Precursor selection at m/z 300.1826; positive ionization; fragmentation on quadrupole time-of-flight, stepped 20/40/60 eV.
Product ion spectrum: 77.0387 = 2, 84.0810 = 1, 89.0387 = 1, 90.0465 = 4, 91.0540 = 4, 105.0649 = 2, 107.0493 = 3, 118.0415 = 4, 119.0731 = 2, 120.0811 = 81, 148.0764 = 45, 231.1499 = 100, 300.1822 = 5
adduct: [M+H]+
formula: C16H21N5O
smiles: CNC(=O)c1ccc(CN2CCCCC2c2nc[nH]n2)cc1
